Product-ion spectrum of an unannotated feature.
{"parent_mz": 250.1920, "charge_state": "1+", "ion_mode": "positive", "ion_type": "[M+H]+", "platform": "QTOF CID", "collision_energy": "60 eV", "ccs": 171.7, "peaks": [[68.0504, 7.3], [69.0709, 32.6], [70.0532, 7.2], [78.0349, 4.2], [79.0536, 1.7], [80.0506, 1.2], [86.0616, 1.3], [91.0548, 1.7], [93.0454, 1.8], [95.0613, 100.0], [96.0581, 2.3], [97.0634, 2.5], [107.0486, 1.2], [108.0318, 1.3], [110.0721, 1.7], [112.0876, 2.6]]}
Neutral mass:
249.1841
Elemental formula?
C14H23N3O
Which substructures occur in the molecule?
amide; pyrazole
Predicted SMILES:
Cc1n[nH]c(C)c1NC(=O)C1CC(C)CC(C)C1
